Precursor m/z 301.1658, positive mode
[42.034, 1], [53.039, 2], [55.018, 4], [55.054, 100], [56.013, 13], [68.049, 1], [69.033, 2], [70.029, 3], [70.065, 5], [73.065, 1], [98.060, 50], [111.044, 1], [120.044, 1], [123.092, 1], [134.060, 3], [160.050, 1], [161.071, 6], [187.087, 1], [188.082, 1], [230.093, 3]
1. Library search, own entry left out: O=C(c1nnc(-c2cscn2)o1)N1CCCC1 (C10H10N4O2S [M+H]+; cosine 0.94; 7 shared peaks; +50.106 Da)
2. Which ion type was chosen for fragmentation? [M+H]+
3. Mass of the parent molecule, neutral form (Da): 300.1586
4. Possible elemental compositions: C12H25FO7 (+0.3 ppm), C16H20N4O2 (-0.3 ppm), C16H28OS2 (+1.2 ppm); 15 CHNOPSFCl formulas within 5 ppm
5. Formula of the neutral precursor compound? C16H20N4O2
6. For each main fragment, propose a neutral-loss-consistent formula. 98.060 C5H8NO+, 56.013 C2H2NO+, 55.054 C4H7+
7. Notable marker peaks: 70.065 = pyrrolinium (proline/pyrrolidine immonium)
8. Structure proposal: O=C(N1CCCC1)N1CCN(c2nc3ccccc3o2)CC1
9. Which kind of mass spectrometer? Orbitrap ID-X
10. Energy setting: 60% (normalized)
